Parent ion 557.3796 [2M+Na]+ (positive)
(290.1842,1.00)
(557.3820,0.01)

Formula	C14H25N3O2
Fragments	290.1842 C14H25N3NaO2+
Instrument	Bruker timsTOF Pro 2
Collision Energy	20 eV
Ccs	229.7
